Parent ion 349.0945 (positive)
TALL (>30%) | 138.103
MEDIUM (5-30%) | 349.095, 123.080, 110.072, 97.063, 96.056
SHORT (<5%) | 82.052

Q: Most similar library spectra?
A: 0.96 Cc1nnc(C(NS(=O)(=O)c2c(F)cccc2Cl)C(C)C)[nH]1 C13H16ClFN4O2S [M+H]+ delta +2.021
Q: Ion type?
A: [M+H]+
Q: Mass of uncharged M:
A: 348.0868
Q: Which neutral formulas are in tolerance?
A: C13H15F3N4O2S (+1.3 ppm), C11H18ClN6O3P (+1.6 ppm), C11H14F6N4S (+8.3 ppm), C11H9FN10O3 (+8.4 ppm); 110 CHNOPSFCl formulas within 10 ppm
Q: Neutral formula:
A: C13H15F3N4O2S
Q: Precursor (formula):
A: C13H16F3N4O2S+
Q: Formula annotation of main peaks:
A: 138.103 C7H12N3+, 96.056 C4H6N3+
Q: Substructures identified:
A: sulfonamide, benzene ring, aryl fluoride
Q: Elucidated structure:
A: Cc1nnc(C(NS(=O)(=O)c2cc(F)c(F)c(F)c2)C(C)C)[nH]1
Q: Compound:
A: 3,4,5-trifluoro-N-[2-methyl-1-(5-methyl-4H-1,2,4-triazol-3-yl)propyl]benzene-1-sulfonamide
Q: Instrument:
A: Bruker timsTOF Pro 2
Q: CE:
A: stepped 20/40/60 eV
Q: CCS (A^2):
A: 176.6
